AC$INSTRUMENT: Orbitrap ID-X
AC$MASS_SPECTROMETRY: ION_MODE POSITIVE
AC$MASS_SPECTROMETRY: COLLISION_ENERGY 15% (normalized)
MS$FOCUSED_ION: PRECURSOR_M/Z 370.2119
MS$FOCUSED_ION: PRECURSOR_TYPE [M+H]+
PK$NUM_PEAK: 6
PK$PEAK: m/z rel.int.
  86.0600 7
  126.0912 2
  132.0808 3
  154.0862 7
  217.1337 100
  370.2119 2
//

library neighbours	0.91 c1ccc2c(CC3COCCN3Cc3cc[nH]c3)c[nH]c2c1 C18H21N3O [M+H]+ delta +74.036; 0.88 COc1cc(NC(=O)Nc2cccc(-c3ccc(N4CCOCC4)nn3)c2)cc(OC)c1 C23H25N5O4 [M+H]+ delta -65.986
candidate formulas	C17H31F3NO2P (+0.5 ppm), C21H27N3O3 (-1.7 ppm), C14H33ClN5O2P (-3.8 ppm), C18H28FN3O4 (-4.8 ppm), C19H26F3N3O (+4.9 ppm); 23 CHNOPSFCl formulas within 5 ppm
formula	C21H27N3O3
precursor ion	C21H28N3O3+
smiles	CC(NC(=O)C1CCC1)C(=O)N1CCOCC1Cc1c[nH]c2ccccc12
